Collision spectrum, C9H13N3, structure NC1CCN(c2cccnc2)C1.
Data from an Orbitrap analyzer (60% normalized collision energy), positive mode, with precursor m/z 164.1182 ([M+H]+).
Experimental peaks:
       mass rel. int. %
-----------------------
     78.034          50
     80.049          36
     94.065          23
    107.060         100
    119.060          61
    121.076          26
    132.068          21
    147.092          31
